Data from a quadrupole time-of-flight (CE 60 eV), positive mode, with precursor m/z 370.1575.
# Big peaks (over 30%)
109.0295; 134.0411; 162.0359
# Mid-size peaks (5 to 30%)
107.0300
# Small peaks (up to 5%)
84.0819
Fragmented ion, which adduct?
[M+H]+
Write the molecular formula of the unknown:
C20H20FN3O3
What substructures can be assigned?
amide; benzene ring; indole; piperidine; furan; aryl fluoride
What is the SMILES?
c1c(F)ccc2c(C(=O)N3CCC(NC(=O)c4ccoc4C)CC3)c[nH]c12
